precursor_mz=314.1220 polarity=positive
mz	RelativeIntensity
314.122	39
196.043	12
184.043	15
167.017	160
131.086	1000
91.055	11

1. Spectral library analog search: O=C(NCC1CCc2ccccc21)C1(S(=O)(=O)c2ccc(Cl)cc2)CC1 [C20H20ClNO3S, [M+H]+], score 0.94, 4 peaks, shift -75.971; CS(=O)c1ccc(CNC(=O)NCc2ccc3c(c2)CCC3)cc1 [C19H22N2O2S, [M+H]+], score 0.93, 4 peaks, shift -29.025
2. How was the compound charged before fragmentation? [M+H]+
3. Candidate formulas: C18H19NO2S (+3.4 ppm), C10H15N7O5 (+4.0 ppm), C8H17F2N7O2S (+4.7 ppm), C12H22Cl2FN3O (+7.4 ppm), C11H20FNO8 (-8.2 ppm); 38 CHNOPSFCl formulas within 10 ppm
4. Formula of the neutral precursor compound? C18H19NO2S
5. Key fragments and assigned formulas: 167.017 C8H7O2S+; 131.086 C10H11+
6. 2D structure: CS(=O)c1ccc(C(=O)NCc2ccc3c(c2)CCC3)cc1
7. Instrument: Bruker timsTOF Pro 2
8. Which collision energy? 20 eV
9. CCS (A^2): 182.2
